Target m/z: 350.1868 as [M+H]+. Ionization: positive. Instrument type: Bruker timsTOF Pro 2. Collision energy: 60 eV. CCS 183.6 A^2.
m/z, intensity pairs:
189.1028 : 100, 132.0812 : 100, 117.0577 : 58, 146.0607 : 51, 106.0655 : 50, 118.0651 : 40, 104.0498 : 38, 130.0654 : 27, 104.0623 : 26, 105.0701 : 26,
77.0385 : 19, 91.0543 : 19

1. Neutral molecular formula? C21H23N3O2
2. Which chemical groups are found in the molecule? amide; lactam; aniline nitrogen; benzene ring
3. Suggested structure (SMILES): C(Nc1ccc2c(c1)C(=O)N(C)CC2)C(=O)N1CCCc2ccccc21
